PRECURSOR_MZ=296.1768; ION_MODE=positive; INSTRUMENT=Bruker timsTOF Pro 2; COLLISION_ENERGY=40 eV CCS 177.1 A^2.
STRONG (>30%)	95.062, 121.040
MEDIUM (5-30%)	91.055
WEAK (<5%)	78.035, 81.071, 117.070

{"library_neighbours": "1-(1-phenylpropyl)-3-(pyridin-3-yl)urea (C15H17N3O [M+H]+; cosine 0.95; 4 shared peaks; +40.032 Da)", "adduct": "[M+H]+", "formula": "C18H21N3O", "fragments": "121.040 C6H5N2O+, 95.062 C5H7N2+, 91.055 C7H7+, 78.035 C5H4N+", "smiles": "O=C(Nc1cccnc1)NC(c1ccccc1)C1CCCC1", "name": "3-[cyclopentyl(phenyl)methyl]-1-(pyridin-3-yl)urea"}
